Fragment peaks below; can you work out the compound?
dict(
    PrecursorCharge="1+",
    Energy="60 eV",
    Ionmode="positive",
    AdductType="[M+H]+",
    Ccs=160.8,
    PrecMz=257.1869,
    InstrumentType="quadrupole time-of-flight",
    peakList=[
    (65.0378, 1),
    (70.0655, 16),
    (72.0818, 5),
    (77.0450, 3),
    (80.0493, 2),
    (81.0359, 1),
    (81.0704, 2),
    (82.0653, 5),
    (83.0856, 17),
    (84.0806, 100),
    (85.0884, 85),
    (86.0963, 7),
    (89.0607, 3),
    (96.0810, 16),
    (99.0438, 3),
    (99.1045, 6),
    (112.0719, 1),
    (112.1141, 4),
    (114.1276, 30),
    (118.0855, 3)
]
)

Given [M+H]+, one obtains M = 257.1869 - 1.0073 = 256.1796 Da.
Formula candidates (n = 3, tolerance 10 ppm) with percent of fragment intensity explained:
C13H24N2O3 +3.6 ppm, 97%
C11H21FN6 -6.0 ppm, 94%
C13H24F4 -7.0 ppm, 0%
Only C13H24N2O3 explains m/z 89.0607, assigning it to C4H9O2+; C11H21FN6 does not.
C13H24N2O3 (+3.6 ppm, RDBE 3) gives the best fit to the product ions.
Annotated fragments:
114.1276 C7H16N+, loss of C6H9NO3
96.0810 C6H10N+, loss of C7H15NO3
86.0963 C5H12N+, loss of C8H13NO3
85.0884 C5H11N+, loss of C8H14NO3
84.0806 C5H10N+, loss of C8H15NO3
83.0856 C6H11+, loss of C7H14N2O3
70.0655 C4H8N+, loss of C9H17NO3
Cleaved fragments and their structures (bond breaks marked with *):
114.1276 *N(C)C(C)C1(C)CC1
83.0856 *C(C)C1(C)CC1
Verdict: CC(N(C)C(=O)NCC1COCCO1)C1(C)CC1 (formula C13H24N2O3).
